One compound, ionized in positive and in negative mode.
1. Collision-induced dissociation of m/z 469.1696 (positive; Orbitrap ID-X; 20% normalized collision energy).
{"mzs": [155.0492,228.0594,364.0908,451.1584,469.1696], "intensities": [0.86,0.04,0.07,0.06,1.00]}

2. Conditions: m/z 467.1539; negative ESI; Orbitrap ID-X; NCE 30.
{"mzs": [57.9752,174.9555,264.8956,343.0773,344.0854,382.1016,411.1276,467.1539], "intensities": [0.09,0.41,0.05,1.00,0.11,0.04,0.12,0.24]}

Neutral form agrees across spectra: 468.1623 from 469.1696 as [M+H]+; 468.1612 from 467.1539 as [M-H]-.
Which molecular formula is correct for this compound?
C27H24N4O2S
What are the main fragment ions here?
from the [M-H]- precursor, 411.1276 C24H19N4OS-, 382.1016 C23H16N3OS-
Classification:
Naphthalenes / Naphthalenecarboxylic acids and derivatives
Annotation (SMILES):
O=C(Nc1ccccc1-c1cn2c(CN3CCC(O)C3)csc2n1)c1ccc2ccccc2c1
